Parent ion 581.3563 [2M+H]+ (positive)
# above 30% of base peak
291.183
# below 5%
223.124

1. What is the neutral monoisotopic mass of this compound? 290.1743
2. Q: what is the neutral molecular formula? C15H22N4O2
3. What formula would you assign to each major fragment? 291.183 C15H23N4O2+
4. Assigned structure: Cn1nccc1CNC(=O)C1CC(=O)N(C2CCCC2)C1
5. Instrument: Bruker timsTOF Pro 2
6. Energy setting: 20 eV
7. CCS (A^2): 232.1
